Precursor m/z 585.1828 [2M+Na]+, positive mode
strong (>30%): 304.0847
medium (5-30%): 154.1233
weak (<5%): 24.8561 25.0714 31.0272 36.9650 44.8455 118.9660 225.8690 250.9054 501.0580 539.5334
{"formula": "C16H12FN3O", "groups": "amide, benzene ring, pyrazole, aryl fluoride", "smiles": "c1cccc(F)c1NC(=O)c1cc(-c2ccccc2)[nH]n1", "name": "N-(2-fluorophenyl)-5-phenyl-1H-pyrazole-3-carboxamide", "instrument": "Bruker timsTOF Pro 2", "collision_energy": "stepped 20/40/60 eV", "ccs": "260.9"}
